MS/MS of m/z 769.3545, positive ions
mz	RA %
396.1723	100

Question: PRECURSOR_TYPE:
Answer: [2M+Na]+
Question: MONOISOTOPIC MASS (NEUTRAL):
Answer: 373.1824
Question: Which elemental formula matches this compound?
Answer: C20H27N3O2S
Question: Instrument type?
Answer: Bruker timsTOF Pro 2
Question: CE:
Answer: 60 eV
Question: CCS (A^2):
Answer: 278.9
